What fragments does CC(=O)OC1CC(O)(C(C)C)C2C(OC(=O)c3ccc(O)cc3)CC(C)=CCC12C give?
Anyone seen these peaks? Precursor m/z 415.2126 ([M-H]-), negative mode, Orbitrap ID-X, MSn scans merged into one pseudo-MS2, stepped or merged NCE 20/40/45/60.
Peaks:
59.013 : 7 "C2H3O2-"
65.040 : 10 "C5H5-"
92.027 : 14 "C6H4O-"
93.034 : 100 "C6H5O-"
136.016 : 6 "C7H4O3-"
137.024 : 30 "C7H5O3-"
355.189 : 4 "C22H27O4-"
415.210 : 26 "C24H31O6-"
